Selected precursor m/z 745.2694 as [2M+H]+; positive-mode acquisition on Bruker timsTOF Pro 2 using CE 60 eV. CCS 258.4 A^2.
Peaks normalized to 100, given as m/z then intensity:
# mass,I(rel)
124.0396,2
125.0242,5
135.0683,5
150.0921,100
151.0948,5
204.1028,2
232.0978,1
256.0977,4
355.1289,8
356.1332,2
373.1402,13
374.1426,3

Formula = C19H20N2O6
Fragments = 373.1402 C19H21N2O6+, 355.1289 C19H19N2O5+, 150.0921 C9H12NO+, 125.0242 C6H5O3+
Smiles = COc1ccc(C)cc1N1CC(C(=O)NCc2ccc(C(=O)O)o2)CC1=O
Name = 5-({[1-(2-methoxy-5-methylphenyl)-5-oxopyrrolidin-3-yl]formamido}methyl)furan-2-carboxylic acid
